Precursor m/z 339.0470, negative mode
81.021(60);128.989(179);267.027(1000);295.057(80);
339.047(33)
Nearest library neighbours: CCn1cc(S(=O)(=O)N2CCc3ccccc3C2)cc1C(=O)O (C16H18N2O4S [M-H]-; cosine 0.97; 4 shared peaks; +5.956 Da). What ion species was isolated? [M-H]-. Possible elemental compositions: C14H11ClF2N4O2 (+1.2 ppm), C14H16N2O4S2 (-2.6 ppm), C18H8N6S (+3.4 ppm), C12H19Cl2N2O3P (+9.5 ppm); 122 CHNOPSFCl formulas within 10 ppm. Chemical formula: C14H16N2O4S2. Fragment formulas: 295.057 C13H15N2O2S2-; 267.027 C11H11N2O2S2-; 128.989 C4H3NO2S-. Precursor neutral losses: CO2 (carbon dioxide) to 295.057. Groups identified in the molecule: carboxylic acid; sulfonamide; thiophene. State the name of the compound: 1-ethyl-4-{4H,5H,6H,7H-thieno[3,2-c]pyridine-5-sulfonyl}-1H-pyrrole-2-carboxylic acid. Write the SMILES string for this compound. CCn1cc(S(=O)(=O)N2CCc3sccc3C2)cc1C(=O)O. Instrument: Bruker timsTOF Pro 2. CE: stepped 20/40/60 eV. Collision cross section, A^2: 181.7.
